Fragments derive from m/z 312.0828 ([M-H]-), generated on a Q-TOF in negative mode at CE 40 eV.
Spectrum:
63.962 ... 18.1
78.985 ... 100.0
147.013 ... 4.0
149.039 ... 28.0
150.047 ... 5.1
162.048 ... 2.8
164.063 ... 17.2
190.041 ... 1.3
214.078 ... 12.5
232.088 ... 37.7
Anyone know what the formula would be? C13H16FN3O3S. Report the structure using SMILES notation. CC(CS(C)(=O)=O)C(=O)Nc1nc2cc(F)ccc2n1C.
